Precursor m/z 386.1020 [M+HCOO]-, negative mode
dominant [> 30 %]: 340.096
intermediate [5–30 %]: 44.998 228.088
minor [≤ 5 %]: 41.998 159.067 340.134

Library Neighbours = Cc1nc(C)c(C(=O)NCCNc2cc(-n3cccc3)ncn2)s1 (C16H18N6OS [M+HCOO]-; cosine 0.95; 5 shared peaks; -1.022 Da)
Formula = C17H16ClN5O
Precursor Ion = C18H17ClN5O3-
Smiles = c1cccc(Cl)c1C(=O)NCCNc1cc(-n2cccc2)ncn1
Instrument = Orbitrap ID-X
Collision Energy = NCE 20
